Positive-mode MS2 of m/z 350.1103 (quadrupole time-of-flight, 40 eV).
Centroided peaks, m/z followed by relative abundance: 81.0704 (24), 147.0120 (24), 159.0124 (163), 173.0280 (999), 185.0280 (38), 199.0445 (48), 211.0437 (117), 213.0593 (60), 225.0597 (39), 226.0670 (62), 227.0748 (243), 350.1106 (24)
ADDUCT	[M+H]+
NEUTRAL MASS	349.1027
CANDIDATE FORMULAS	C14H21ClFN3O2S (+0.9 ppm), C10H11F4N9O (+2.2 ppm), C11H22ClF2N3O3S (-2.4 ppm), C12H14F3N5O4 (+9.3 ppm), C10H16F5N5OS (+9.9 ppm); 86 CHNOPSFCl formulas within 10 ppm
FORMULA	C14H21ClFN3O2S
SMILES	C1CC(CNS(=O)(=O)C(C)C)CN(c2ncc(Cl)cc2F)C1
